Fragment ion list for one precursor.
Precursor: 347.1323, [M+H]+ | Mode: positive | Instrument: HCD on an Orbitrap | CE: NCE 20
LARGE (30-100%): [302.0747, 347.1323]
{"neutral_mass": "346.1252", "precursor_ion": "C20H19N4S+", "fragments": "302.0747 C18H12N3S+", "neutral_losses": "C2H7N (dimethylamine or ethylamine) to 302.0747", "formula": "C20H18N4S", "rdbe": "14", "groups": "aniline nitrogen; benzene ring; pyridine; indole", "smiles": "c1cccc2c1[nH]c1c(-c3ccc(NC(=S)NCC)cc3)nccc12"}
